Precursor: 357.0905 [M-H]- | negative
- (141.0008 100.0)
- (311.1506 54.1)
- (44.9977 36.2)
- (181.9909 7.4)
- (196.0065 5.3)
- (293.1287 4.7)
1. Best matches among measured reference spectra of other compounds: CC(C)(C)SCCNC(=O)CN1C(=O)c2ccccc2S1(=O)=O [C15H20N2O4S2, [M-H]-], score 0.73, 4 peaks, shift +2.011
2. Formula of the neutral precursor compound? C18H18N2O4S
3. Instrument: Orbitrap ID-X
4. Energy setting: NCE 15%
